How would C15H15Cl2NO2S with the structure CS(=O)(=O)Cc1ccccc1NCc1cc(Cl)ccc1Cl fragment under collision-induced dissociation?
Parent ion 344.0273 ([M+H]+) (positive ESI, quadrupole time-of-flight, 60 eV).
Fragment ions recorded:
strong (>30%): 158.9767 [C7H5Cl2+]
medium (5-30%): 91.0548 [C7H7+] 106.0656 [C7H8N+] 117.0577 [C8H7N+] 118.0655 [C8H8N+] 122.9999 [C7H4Cl+] 124.0075 [C7H5Cl+] 193.0894 [C14H11N+] 213.0348 214.0418 [C13H9ClN+] 228.0586 [C14H11ClN+]
